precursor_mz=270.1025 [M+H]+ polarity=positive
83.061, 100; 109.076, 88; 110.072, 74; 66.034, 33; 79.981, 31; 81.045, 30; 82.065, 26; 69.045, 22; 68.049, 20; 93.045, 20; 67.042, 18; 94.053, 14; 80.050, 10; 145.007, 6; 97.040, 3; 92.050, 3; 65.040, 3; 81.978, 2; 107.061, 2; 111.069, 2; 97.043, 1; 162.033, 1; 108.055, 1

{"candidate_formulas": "C10H12F5N3 (+0.3 ppm), C11H21Cl2NO2 (+1.1 ppm), C10H21ClNO3P (+1.7 ppm), C10H15N5O2S (+2.1 ppm), C12H16ClN3O2 (+7.9 ppm); 19 CHNOPSFCl formulas within 10 ppm", "formula": "C10H15N5O2S", "precursor_ion": "C10H16N5O2S+", "fragments": "110.072 C5H8N3+, 109.076 C6H9N2+, 83.061 C4H7N2+", "smiles": "CC(NS(=O)(=O)c1cnn(C)c1)c1cnn(C)c1", "instrument": "Bruker timsTOF Pro 2", "collision_energy": "60 eV", "ccs": "164.2"}
